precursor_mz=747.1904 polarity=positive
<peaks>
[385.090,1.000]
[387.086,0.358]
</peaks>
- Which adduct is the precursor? [2M+Na]+
- Neutral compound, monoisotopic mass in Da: 362.1009
- Chemical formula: C16H18ClF3N2O2
- Any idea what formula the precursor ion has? C32H36Cl2F6N4NaO4+
- Which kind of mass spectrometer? Bruker timsTOF Pro 2
- CE: 40 eV
- CCS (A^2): 260.8
